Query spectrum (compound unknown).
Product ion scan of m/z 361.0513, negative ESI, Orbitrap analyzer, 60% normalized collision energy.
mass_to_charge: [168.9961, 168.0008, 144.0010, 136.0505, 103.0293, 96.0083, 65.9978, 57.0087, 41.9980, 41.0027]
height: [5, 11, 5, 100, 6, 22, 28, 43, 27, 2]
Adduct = [M-H]-
Formula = C16H12ClFN4O3
Groups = amide, imide, benzene ring, pyridine, aryl fluoride, aryl chloride
Smiles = c1(N2C(=O)CC(NNC(=O)c3ccncc3)C2=O)ccc(F)c(Cl)c1
